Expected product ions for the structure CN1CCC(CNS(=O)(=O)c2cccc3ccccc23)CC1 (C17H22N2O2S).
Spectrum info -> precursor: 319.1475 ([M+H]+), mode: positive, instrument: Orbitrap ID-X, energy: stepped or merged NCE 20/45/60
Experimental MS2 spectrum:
319.1473 100
112.1118 86
155.0602 12
145.0647 9
58.0650 6
83.0727 5
70.0649 4
98.0963 4
69.0697 4
110.0962 3
44.0494 3
96.0806 3
